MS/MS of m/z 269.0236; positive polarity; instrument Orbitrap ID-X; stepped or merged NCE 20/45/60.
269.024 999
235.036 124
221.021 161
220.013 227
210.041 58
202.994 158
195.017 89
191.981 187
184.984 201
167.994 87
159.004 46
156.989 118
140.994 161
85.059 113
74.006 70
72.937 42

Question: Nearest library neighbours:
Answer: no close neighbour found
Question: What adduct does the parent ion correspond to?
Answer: [M+H]+
Question: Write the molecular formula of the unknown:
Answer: C11H12N2S3
Question: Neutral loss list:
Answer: CH4S (methanethiol) to 221.021
Question: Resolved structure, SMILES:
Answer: CSc1nc2sc3c(c2c(=S)[nH]1)CCCC3
